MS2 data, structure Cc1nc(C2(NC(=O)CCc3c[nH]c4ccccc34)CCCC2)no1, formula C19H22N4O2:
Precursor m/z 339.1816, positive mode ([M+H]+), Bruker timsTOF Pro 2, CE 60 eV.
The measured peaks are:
m/z 151.0873 4; 130.0657 100; 128.0505 2; 109.0768 13; 103.0548 6; 84.0815 6; 82.0658 2; 77.0392 3
CCS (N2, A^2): 174.4
